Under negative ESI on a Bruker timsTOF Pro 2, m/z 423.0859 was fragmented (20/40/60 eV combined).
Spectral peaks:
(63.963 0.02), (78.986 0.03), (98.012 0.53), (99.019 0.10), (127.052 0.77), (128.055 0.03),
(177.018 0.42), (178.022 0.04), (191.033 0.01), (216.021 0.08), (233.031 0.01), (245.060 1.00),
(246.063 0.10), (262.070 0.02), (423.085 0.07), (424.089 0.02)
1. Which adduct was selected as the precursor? [M-H]-
2. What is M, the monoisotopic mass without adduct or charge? 424.0927
3. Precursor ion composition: C19H20FN2O4S2-
4. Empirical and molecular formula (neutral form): C19H21FN2O4S2
5. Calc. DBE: 10
6. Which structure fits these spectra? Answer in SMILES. O=C(CN(CC)C(=O)c1ccc(-c2ccc(F)cc2)s1)NC1CCS(=O)(=O)C1
